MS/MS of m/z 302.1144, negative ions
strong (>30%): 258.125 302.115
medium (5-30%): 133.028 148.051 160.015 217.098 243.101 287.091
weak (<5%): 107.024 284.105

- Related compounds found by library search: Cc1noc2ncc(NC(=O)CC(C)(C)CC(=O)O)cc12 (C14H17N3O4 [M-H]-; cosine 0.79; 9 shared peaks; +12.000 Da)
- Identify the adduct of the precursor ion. [M-H]-
- What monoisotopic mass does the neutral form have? 303.1219
- Formula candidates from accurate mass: C15H17N3O4 (-0.8 ppm), C8H14F5N7 (-4.6 ppm), C11H24F2NO2PS (-5.5 ppm), C13H22FN3S2 (-7.4 ppm); 36 CHNOPSFCl formulas within 10 ppm
- From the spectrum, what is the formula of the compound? C15H17N3O4
- Which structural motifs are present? carboxylic acid; amide; pyridine
- SMILES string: Cc1noc2ncc(NC(=O)C3CCCC(C(=O)O)C3)cc12
- Which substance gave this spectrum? 3-({3-methyl-[1,2]oxazolo[5,4-b]pyridin-5-yl}carbamoyl)cyclohexane-1-carboxylic acid
- Instrument: Bruker timsTOF Pro 2
- Collision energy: 20 eV
- Collision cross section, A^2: 171.8
